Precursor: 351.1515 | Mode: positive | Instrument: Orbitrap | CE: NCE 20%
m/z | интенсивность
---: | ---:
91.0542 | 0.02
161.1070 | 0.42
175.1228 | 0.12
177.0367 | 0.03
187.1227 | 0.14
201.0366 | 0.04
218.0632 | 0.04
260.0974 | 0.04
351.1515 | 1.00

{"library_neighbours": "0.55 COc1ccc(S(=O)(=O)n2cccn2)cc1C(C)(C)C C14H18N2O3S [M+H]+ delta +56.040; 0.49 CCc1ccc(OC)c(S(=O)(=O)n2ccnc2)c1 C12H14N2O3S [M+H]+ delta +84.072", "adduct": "[M+H]+", "candidate_formulas": "C13H21ClF2N6O (+2.5 ppm), C13H23F5N2OS (-2.6 ppm), C21H22N2OS (-3.0 ppm), C13H20F6N2O2 (+3.8 ppm); 33 CHNOPSFCl formulas within 5 ppm", "formula": "C21H22N2OS", "diagnostic_ions": "91.0542 = benzyl/tropylium", "smiles": "Cc1ccc2scc(N3CCN(Cc4ccccc4)CC3)c(=O)c2c1"}
